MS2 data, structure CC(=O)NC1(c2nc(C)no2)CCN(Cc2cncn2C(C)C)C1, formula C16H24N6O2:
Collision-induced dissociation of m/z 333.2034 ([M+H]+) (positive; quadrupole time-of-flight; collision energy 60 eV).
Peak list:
MAJOR	81.0464
MODERATE	69.0459, 80.0504, 83.0251, 85.0771, 98.0610, 108.0452, 127.0877, 164.0824
MINOR	97.0769, 126.0674, 182.0934
